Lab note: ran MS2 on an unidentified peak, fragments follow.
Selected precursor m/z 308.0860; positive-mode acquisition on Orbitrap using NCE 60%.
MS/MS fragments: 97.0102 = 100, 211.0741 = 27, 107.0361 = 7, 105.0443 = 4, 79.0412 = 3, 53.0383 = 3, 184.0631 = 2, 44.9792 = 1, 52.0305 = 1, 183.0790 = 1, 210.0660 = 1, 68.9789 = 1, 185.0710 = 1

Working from [M+H]+: M = 308.0860 - 1.0073 = 307.0787 Da.
Mass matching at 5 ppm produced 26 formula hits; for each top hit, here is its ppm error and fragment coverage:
C14H14FN3O2S -1.1 ppm, 100%
C9H15ClFN7S +1.6 ppm, 100%
C17H13N3OS +2.6 ppm, 100%
Coverage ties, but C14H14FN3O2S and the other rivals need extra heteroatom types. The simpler C17H13N3OS is right (+2.6 ppm; RDBE 13).
Product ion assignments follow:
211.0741 C12H9N3O+, loss of C5H5S
105.0443 C6H5N2+, loss of C11H9NOS
97.0102 C5H5S+, loss of C12H9N3O
Which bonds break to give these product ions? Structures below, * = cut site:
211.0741 *Nc1ccc2oc(-c3cccnc3)nc2c1
97.0102 *Cc1cccs1
Solution: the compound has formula C17H13N3OS and SMILES c1cncc(-c2nc3cc(NCc4cccs4)ccc3o2)c1.
